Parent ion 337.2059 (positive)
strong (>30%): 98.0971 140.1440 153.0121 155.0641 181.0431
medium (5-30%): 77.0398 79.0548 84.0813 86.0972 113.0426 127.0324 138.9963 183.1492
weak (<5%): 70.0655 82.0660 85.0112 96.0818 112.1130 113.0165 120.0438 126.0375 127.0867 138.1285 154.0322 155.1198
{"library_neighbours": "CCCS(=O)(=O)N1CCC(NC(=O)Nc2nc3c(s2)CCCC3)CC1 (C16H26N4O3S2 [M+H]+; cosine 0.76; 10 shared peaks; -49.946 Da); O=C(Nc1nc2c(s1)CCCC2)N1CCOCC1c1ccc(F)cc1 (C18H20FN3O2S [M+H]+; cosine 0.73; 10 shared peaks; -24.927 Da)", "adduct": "[M+H]+", "neutral_mass": "336.1984", "formula": "C17H28N4OS", "precursor_ion": "C17H29N4OS+", "fragments": "181.0431 C8H9N2OS+, 155.0641 C7H11N2S+, 153.0121 C6H5N2OS+, 140.1440 C9H18N+, 98.0971 C6H12N+", "diagnostic_ions": "84.0813 = tetrahydropyridinium (piperidine type)", "smiles": "CCCCN1CCC(NC(=O)Nc2nc3c(s2)CCCC3)CC1", "instrument": "Bruker timsTOF Pro 2", "collision_energy": "60 eV", "ccs": "186.7"}
